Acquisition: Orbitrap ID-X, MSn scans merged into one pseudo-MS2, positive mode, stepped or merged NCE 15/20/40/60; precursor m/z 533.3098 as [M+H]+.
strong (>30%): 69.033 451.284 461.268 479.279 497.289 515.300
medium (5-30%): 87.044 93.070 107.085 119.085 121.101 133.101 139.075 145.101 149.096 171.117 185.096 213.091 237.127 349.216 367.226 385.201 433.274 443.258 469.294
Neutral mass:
532.3036
Composition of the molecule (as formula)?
C30H44O8
NPClassifier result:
Terpenoids; Triterpenoids; Lanostane, Tirucallane and Euphane triterpenoids
Connectivity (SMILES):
CC(CC(=O)CC(C)C1CC(=O)C2(C)C3=C(C(=O)C(O)C12C)C1(C)CCC(O)C(C)(C)C1CC3O)C(=O)O
Compound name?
Ganoderic Acid G
Natural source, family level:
Ganodermataceae
